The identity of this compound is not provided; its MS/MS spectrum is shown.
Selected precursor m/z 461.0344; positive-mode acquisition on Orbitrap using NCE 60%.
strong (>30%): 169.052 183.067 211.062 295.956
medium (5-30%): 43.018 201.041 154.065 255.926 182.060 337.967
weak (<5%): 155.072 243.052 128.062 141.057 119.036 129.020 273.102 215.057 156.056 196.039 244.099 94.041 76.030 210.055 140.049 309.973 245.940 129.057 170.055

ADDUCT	[M+H]+
FORMULA	C20H17IN2O3
SMILES	c1cc(I)cc2c1NC(c1ccc(C)o1)N(c1ccc(OC)cc1)C2=O
